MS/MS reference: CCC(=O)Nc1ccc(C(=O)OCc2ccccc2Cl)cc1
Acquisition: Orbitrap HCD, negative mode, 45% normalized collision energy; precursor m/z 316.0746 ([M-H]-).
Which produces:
**S, > 30 %** 147.0681 [C9H9NO-]
**M, 5–30 %** 92.0499 [C6H6N-] 122.0241 150.0552 [C8H8NO2-] 162.0188 [C8H4NO3-]
**W, ≤ 5 %** 94.0292 106.0292 [C6H4NO-] 118.0291 [C7H4NO-] 123.0319 150.0188 163.0633 [C9H9NO2-]
